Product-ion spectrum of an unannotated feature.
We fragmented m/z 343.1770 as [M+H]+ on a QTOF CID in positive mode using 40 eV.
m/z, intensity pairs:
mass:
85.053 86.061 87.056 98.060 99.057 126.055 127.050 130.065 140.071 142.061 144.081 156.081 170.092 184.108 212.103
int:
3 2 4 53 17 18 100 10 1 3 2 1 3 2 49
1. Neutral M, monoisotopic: 342.1692
2. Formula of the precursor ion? C18H23N4O3+
3. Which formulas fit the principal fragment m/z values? 212.103 C9H14N3O3+; 127.050 C5H7N2O2+; 126.055 C6H8NO2+; 99.057 C4H7N2O+; 98.060 C5H8NO+
4. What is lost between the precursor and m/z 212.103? C9H9N
5. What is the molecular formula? C18H22N4O3
6. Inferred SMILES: O=C(CN1CCOCC1Cc1c[nH]c2ccccc12)N1CCNC1=O
